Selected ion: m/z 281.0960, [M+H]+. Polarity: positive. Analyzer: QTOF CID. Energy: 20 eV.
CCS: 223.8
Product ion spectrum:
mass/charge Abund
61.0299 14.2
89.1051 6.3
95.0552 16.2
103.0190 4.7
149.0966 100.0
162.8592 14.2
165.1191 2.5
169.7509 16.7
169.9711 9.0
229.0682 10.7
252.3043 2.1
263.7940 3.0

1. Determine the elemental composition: C13H16N2O3S
2. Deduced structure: CCOc1cc(S(=O)(=O)n2cccn2)c(C)cc1C
